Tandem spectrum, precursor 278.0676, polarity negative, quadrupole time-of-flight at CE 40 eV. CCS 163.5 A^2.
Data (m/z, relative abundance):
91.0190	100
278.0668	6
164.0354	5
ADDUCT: [M-H]-
FORMULA: C13H13NO6
PRECURSOR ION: C13H12NO6-
SMILES: C1Oc2cccc(C(=O)NC3CCOC3C(=O)O)c2O1
